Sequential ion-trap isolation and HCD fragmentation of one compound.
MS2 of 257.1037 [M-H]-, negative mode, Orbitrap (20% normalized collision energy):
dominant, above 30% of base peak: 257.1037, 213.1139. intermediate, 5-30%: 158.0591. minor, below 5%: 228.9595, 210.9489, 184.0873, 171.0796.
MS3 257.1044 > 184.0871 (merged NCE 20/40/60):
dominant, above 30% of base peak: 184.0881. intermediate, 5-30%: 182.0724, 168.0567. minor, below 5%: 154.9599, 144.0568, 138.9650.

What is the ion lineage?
C13H13N4O2- -(C2H3NO2)-> C11H10N3-
{"formula": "C13H14N4O2", "smiles": "O=C(O)C1CCN(c2ccc3nccnc3n2)CC1"}
